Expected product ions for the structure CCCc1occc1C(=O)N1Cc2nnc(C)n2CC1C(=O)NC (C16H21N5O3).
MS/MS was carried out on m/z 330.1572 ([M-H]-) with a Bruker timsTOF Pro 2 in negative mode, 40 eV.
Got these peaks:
109.051 24 C4H5N4-
109.066 100 C7H9O-
125.035 74 C5H5N2O2-
136.076 61 C8H10NO-
137.047 52 C5H5N4O-
149.047 41 C6H5N4O-
150.092 32 C9H12NO-
152.070 34 C8H10NO2-
163.063 40 C7H7N4O-
166.086 88 C9H12NO2-
178.088 78 C10H12NO2-
235.109 42 C12H15N2O3-
CCS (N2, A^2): 187.4
